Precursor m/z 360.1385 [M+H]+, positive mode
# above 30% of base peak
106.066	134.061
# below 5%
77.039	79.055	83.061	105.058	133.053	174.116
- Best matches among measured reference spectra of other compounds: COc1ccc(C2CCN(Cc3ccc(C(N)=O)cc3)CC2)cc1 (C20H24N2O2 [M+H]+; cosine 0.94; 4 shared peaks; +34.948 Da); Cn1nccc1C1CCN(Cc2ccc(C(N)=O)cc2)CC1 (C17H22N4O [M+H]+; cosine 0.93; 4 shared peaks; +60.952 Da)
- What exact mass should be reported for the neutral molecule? 359.1304
- Assigned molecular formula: C18H21N3O3S
- What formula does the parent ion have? C18H22N3O3S+
- Which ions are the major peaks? 134.061 C8H8NO+; 106.066 C7H8N+; 105.058 C7H7N+; 77.039 C6H5+
- Functional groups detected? amide; secondary amine; sulfonamide; benzene ring; pyrrolidine
- Output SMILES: NC(=O)c1ccc(CNC2CCN(S(=O)(=O)c3ccccc3)C2)cc1
- Instrument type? Bruker timsTOF Pro 2
- Energy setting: 40 eV
- CCS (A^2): 188.8
